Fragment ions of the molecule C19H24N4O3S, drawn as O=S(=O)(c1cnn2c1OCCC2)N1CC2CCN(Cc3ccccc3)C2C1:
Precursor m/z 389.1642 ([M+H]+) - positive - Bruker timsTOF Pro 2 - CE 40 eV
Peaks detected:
91.0547 999
109.0766 51
139.0510 30
158.0973 72
158.9865 26
172.1130 84
175.0544 47
187.0180 343
201.1395 87
215.1189 223
297.1019 64
389.1654 256
